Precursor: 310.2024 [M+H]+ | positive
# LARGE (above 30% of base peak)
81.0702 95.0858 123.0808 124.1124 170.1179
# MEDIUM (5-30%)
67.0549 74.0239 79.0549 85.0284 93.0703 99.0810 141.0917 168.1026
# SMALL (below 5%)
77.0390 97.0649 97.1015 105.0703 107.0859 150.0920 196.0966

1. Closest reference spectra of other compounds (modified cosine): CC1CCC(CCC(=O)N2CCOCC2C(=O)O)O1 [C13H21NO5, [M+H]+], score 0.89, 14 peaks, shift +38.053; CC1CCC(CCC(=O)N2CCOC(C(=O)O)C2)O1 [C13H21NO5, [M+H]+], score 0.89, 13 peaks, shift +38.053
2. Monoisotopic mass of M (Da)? 309.1940
3. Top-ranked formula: C17H27NO4
4. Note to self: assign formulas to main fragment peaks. 170.1179 C9H16NO2+, 124.1124 C8H14N+, 123.0808 C8H11O+, 95.0858 C7H11+, 81.0702 C6H9+, 79.0549 C6H7+, 74.0239 C2H4NO2+, 67.0549 C5H7+
5. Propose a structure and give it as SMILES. CC1CCC(CCC(=O)N2C(C(=O)O)CC3CCCCC32)O1
6. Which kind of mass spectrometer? Bruker timsTOF Pro 2
7. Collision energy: 40 eV
8. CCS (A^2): 173.3
